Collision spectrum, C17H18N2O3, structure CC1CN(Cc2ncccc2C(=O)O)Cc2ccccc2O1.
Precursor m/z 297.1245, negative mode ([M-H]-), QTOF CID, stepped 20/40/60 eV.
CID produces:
297.125|1.00, 92.051|0.88, 147.092|0.79, 253.135|0.67, 107.050|0.32, 191.083|0.25, 106.043|0.23, 145.077|0.04, 119.061|0.04, 196.077|0.03
160.076|0.03
Collision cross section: 171.1
